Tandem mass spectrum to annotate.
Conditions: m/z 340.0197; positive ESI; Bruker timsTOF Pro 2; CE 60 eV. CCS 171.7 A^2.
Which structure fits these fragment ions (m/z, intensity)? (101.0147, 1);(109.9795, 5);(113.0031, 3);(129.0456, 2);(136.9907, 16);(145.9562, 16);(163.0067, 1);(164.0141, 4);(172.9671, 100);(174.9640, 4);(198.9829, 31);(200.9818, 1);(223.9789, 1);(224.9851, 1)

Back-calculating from [M+H]+, 340.0197 - 1.0073 yields a neutral mass of 339.0124 Da.
Formula: C13H11Cl2N5S, +3.5 ppm, RDBE 10 (one of 113 candidates at 10 ppm).
Subformula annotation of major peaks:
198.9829 C8H5Cl2N2+, loss of C5H7N3S
164.0141 C8H5ClN2+, loss of C5H7ClN3S
Rough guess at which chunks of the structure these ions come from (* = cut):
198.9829 *Cc1cn2cc(Cl)cc(Cl)c2n1
Everything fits Cc1cc(N)nc(SCc2cn3cc(Cl)cc(Cl)c3n2)n1, a C13H11Cl2N5S molecule.
